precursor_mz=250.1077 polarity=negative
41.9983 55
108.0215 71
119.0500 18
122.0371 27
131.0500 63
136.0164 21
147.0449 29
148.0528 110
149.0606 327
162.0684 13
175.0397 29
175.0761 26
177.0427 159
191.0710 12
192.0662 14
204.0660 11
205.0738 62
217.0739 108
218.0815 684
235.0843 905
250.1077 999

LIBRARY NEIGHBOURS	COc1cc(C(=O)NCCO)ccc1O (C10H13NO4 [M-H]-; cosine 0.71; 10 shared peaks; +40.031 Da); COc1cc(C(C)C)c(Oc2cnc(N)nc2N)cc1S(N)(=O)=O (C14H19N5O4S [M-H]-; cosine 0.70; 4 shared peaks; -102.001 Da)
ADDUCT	[M-H]-
CANDIDATE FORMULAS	C8H18ClN5O2 (+0.3 ppm), C7H18N5O3P (+1.0 ppm), C11H19F2NOS (-2.3 ppm), C14H18FNS (+2.3 ppm), C13H17NO4 (-3.1 ppm)
FORMULA	C13H17NO4
FRAGMENTS	235.0843 C12H13NO4-; 218.0815 C12H12NO3-; 217.0739 C12H11NO3-; 205.0738 C11H11NO3-; 177.0427 C9H7NO3-; 149.0606 C9H9O2-; 148.0528 C9H8O2-; 131.0500 C9H7O-
DIAGNOSTIC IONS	41.9983 = cyanate
GROUPS	amide; phenol; alcohol; methoxy; benzene ring
SMILES	C=CCc1cc(OC)c(O)c(C(=O)NCCO)c1
NAME	Alibendol
INSTRUMENT	Orbitrap ID-X
COLLISION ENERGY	merged NCE 20/30/60
